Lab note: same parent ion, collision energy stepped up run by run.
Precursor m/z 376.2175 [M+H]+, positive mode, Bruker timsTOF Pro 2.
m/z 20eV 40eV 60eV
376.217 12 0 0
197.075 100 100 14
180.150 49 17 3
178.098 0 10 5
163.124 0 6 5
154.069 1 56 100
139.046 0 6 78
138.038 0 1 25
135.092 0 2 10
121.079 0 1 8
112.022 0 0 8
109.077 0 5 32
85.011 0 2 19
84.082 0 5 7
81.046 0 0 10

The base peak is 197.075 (C9H13N2OS+) when the collision energy is low and 154.069 (C8H12NS+) when it is high.
1. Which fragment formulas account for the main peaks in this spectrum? 197.075 C9H13N2OS+; 180.150 C10H18N3+; 154.069 C8H12NS+; 139.046 C7H9NS+; 138.038 C7H8NS+; 109.077 C6H9N2+
2. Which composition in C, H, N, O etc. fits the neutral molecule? C19H29N5OS
3. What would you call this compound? 4-(1-ethyl-1H-pyrazol-4-yl)-N-{2-[2-(propan-2-yl)-1,3-thiazol-4-yl]ethyl}piperidine-1-carboxamide
4. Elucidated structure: CCn1cc(C2CCN(C(=O)NCCc3csc(C(C)C)n3)CC2)cn1
